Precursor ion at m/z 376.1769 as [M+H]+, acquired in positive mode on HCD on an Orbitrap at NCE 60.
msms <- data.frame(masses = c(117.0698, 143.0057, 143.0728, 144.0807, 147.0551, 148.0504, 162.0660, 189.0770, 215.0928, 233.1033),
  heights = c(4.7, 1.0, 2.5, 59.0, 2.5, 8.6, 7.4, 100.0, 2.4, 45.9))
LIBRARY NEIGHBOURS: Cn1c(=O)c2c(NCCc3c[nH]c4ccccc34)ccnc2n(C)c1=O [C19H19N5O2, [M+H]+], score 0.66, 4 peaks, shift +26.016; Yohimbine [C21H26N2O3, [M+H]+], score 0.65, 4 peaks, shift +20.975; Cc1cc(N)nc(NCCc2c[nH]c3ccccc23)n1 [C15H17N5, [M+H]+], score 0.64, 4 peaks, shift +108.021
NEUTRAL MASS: 375.1695
CANDIDATE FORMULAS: C21H21N5O2 (+0.3 ppm), C14H26F4N3O2P (-0.7 ppm), C10H24ClF2N9O2 (-3.5 ppm); 38 CHNOPSFCl formulas within 5 ppm
FORMULA: C21H21N5O2
PRECURSOR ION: C21H22N5O2+
SMILES: c12cnc(N3CCOCC3)nc1ccn(CCc1c[nH]c3ccccc13)c2=O
